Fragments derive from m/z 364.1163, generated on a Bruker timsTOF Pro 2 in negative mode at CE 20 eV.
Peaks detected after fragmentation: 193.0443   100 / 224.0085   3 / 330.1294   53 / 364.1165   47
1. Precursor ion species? [M-H]-
2. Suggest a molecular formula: C17H23N3O2S2
3. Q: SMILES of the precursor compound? Cc1sc2nc(CSCC(=O)NC3CCCCC3)[nH]c(=O)c2c1C
